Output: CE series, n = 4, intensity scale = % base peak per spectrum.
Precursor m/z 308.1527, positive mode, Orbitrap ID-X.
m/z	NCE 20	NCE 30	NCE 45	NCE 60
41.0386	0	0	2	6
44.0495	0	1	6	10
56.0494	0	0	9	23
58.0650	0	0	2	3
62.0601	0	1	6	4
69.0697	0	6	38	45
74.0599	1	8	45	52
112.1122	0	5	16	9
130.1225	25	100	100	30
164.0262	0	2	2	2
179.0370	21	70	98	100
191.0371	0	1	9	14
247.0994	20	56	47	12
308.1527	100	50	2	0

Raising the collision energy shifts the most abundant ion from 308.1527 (C16H23ClN3O+) to 179.0370 (C9H8ClN2+).
{"adduct": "[M+H]+", "fragments": "247.0994 C14H16ClN2+; 191.0371 C10H8ClN2+; 179.0370 C9H8ClN2+; 130.1225 C7H16NO+; 112.1122 C7H14N+; 74.0599 C3H8NO+; 69.0697 C5H9+; 56.0494 C3H6N+", "formula": "C16H22ClN3O", "name": "Cletoquine", "smiles": "CC(CCCNCCO)Nc1ccnc2cc(Cl)ccc12"}
